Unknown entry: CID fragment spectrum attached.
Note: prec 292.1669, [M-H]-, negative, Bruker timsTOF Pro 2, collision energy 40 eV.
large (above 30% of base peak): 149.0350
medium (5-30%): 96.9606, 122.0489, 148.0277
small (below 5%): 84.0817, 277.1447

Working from [M-H]-: M = 292.1669 + 1.0073 = 293.1742 Da.
Mass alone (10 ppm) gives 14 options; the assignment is C15H23N3O3, error +0.8 ppm, RDBE 6.
Explained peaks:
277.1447 C14H19N3O3-, loss of a methyl radical (CH3)
149.0350 C7H5N2O2-, loss of C8H17NO
148.0277 C7H4N2O2-, loss of C8H18NO
122.0489 C6H6N2O-, loss of C9H16NO2
84.0817 C5H10N-, loss of C10H12N2O3
The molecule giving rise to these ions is COc1ccc(NC(=O)N2CC(C)OC(C)(C)C2)c(C)n1 (C15H23N3O3).
